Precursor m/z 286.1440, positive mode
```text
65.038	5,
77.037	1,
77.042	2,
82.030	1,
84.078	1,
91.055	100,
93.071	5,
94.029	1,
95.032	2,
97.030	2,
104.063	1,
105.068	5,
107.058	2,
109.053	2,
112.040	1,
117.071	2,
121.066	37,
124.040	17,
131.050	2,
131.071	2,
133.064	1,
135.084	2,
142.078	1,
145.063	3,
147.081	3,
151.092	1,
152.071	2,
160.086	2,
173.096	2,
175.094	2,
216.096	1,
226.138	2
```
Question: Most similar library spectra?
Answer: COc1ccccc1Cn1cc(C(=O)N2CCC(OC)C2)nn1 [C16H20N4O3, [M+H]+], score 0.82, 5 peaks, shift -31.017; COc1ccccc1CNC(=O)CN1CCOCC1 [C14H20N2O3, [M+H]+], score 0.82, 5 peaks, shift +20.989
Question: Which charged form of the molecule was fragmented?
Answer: [M+H-H2O]+
Question: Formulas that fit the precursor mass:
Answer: C17H21NO4 (+0.8 ppm), C10H21N7O2S (-1.5 ppm), C14H22FNO5 (-3.0 ppm); 23 CHNOPSFCl formulas within 10 ppm
Question: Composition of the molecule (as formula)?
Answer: C17H21NO4
Question: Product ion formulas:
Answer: 124.040 C6H6NO2+; 121.066 C8H9O+; 93.071 C7H9+; 91.055 C7H7+; 65.038 C5H5+
Question: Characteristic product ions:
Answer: 91.055 = benzyl/tropylium
Question: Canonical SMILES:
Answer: COc1ccccc1CC1CCCN1C(=O)C1CC1C(=O)O
Question: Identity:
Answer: 2-{2-[(2-methoxyphenyl)methyl]pyrrolidine-1-carbonyl}cyclopropane-1-carboxylic acid
Question: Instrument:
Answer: Bruker timsTOF Pro 2
Question: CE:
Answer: 40 eV
Question: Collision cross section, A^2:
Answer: 159.8
